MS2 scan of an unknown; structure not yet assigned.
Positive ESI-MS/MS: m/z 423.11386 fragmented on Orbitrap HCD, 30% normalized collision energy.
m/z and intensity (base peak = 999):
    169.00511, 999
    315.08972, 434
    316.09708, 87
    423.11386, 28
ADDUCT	[M+H]+
FORMULA	C20H23ClN2O4S
GROUPS	amide; methoxy; aniline nitrogen; sulfonamide; benzene ring; aryl chloride
SMILES	CCCS(=O)(=O)N1CCCc2cc(NC(=O)c3cc(Cl)ccc3OC)ccc21
